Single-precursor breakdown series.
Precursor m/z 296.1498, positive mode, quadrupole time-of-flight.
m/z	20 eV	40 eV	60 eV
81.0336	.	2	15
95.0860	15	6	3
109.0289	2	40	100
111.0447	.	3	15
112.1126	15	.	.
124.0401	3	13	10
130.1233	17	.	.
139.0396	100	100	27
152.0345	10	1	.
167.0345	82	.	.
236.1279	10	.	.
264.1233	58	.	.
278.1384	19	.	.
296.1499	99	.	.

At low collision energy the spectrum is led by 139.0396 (C7H7O3+); at high energy, 109.0289 (C6H5O2+) takes over.
Adduct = [M+H]+
Formula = C15H21NO5
Name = methyl 2-(3-{[2-(hydroxymethyl)cyclohexyl]carbamoyl}furan-2-yl)acetate
Smiles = COC(=O)Cc1occc1C(=O)NC1CCCCC1CO
